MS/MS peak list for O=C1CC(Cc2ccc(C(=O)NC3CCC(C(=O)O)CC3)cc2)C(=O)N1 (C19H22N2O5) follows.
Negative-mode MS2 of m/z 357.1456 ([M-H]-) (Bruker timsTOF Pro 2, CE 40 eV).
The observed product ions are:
s (above 30% of base peak)	134.0624 [C8H8NO-], 260.1257, 96.0100 [C4H2NO2-], 125.0587, 313.1530, 260.1482, 260.1557 [C15H20N2O2-], 231.0797
m (5-30%)	357.1484 [C19H21N2O5-], 188.0741 [C11H10NO2-], 263.1205 [C17H15N2O-]
CCS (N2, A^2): 205.8
